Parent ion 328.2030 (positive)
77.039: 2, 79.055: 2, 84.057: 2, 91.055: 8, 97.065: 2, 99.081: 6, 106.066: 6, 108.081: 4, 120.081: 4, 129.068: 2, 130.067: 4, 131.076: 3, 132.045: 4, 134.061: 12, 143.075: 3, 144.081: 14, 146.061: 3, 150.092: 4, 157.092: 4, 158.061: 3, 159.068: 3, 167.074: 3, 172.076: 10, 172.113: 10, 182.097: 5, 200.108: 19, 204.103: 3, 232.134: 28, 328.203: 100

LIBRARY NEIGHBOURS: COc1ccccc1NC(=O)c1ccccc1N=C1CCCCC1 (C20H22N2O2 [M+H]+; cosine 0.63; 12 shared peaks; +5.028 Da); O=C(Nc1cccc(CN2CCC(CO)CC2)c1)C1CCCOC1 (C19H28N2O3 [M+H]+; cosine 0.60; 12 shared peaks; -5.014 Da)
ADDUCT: [M+H]+
FORMULA: C19H25N3O2
FRAGMENTS: 232.134 C14H18NO2+, 200.108 C13H14NO+, 144.081 C10H10N+
SMILES: COCC1(C(=O)Nc2cccc(Cn3nc(C)cc3C)c2)CCC1
NAME: N-{3-[(3,5-dimethyl-1H-pyrazol-1-yl)methyl]phenyl}-1-(methoxymethyl)cyclobutane-1-carboxamide
INSTRUMENT: Bruker timsTOF Pro 2
COLLISION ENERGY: 20/40/60 eV combined
CCS: 178.5
